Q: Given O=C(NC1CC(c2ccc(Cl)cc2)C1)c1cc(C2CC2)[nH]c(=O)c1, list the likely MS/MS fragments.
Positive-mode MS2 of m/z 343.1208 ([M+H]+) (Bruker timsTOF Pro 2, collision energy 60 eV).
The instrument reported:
strong (>30%): 135.0687 117.0584 150.0922 116.0512
medium (5-30%): 177.1029 132.0818 134.0609 115.0550
Ion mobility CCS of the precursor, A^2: 199.2
